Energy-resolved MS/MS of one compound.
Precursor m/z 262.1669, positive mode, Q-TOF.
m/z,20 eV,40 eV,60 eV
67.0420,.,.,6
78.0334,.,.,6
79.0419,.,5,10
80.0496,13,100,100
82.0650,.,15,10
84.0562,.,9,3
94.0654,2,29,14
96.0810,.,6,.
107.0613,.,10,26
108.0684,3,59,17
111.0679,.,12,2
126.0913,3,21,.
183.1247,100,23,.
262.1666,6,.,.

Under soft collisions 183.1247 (C8H15N4O+) leads; under hard collisions 80.0496 (C5H6N+) leads.
ADDUCT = [M+H]+
FORMULA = C13H19N5O
SMILES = n1(C)cc(C2CN(Cc3cc[nH]c3)CC2OC)nn1
NAME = 4-[(3S,4S)-4-methoxy-1-[(1H-pyrrol-3-yl)methyl]pyrrolidin-3-yl]-1-methyl-1H-1,2,3-triazole
